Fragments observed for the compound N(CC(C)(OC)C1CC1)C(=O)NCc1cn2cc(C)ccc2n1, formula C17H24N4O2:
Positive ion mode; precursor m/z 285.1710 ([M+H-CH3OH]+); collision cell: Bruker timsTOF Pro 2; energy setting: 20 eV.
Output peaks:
145.077 100 C9H9N2+
162.104 85 C9H12N3+
188.080 91
285.173 29 C16H21N4O+
CCS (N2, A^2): 169.9
